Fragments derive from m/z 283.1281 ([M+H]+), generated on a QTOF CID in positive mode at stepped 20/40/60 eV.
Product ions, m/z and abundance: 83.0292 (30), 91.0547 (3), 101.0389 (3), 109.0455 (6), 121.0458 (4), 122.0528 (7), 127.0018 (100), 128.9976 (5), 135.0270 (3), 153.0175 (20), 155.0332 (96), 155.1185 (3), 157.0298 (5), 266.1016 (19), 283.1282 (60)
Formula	C14H19FN2OS
Smiles	NC(=O)C1CCN(CCSc2ccccc2F)CC1
